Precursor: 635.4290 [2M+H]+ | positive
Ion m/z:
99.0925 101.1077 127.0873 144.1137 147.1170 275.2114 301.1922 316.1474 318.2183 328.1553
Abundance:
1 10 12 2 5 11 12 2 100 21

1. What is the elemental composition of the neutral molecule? C18H27N3O2
2. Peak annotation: 318.2183 C18H28N3O2+, 301.1922 C18H25N2O2+, 127.0873 C6H11N2O+
3. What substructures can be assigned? amide; urea; benzene ring
4. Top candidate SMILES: CCCCc1ccc(CC(=O)N2CCCN(C(N)=O)CC2)cc1
5. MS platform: Bruker timsTOF Pro 2
6. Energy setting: 20/40/60 eV combined
7. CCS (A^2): 247.4
